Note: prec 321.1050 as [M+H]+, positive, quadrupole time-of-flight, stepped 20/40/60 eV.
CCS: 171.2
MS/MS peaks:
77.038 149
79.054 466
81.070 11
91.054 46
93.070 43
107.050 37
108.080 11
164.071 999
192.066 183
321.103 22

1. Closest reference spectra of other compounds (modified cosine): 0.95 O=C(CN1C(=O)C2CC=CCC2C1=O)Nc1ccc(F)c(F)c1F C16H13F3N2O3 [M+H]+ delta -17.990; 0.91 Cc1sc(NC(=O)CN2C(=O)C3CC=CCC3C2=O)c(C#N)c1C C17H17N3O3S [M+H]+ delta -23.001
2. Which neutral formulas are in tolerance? C17H18FO3P (-0.1 ppm), C11H17F5N2OS (-1.4 ppm), C16H14F2N2O3 (+1.5 ppm), C11H14F6N2O2 (+5.5 ppm), C11H17FN4O4S (+7.1 ppm); 72 CHNOPSFCl formulas within 10 ppm
3. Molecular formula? C16H14F2N2O3
4. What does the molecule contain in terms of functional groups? amide; imide; benzene ring; aryl fluoride
5. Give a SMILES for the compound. O=C(CN1C(=O)C2CC=CCC2C1=O)Nc1cc(F)ccc1F
